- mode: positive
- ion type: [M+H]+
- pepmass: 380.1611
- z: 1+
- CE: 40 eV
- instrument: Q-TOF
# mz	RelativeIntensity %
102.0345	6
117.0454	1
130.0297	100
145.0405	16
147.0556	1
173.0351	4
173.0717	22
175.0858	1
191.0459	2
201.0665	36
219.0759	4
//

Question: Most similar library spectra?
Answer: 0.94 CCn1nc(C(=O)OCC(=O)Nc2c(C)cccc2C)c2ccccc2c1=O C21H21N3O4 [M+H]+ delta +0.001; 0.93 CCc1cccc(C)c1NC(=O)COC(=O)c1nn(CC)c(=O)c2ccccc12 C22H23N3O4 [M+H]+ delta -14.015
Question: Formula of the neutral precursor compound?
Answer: C21H21N3O4
Question: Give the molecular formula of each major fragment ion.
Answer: 201.0665 C11H9N2O2+, 173.0717 C10H9N2O+, 130.0297 C8H4NO+
Question: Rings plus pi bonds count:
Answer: 13
Question: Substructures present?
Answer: ester, amide, benzene ring
Question: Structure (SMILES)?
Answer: CCc1ccccc1NC(=O)COC(=O)c1nn(CC)c(=O)c2ccccc12
